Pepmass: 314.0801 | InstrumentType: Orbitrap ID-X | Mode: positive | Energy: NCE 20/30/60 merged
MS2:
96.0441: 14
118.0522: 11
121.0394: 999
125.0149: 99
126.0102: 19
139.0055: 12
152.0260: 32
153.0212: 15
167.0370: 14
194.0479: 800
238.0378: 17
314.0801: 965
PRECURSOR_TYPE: [M+H]+
Predicted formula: C15H12ClN5O
Annotated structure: Cc1nc(C(=O)Nc2cccnc2)nn1-c1cccc(Cl)c1
